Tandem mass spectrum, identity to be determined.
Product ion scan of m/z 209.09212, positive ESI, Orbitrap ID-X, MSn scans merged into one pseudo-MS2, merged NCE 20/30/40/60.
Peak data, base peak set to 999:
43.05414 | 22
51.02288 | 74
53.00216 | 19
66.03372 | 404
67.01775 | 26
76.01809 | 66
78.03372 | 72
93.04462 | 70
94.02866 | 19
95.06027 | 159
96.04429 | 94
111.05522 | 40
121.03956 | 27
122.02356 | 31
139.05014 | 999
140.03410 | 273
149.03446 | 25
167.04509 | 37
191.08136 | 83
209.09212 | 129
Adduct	[M+H]+
Formula	C10H12N2O3
Name	2-isobutyramidoisonicotinic acid
Smiles	CC(C)C(=O)Nc1cc(C(=O)O)ccn1
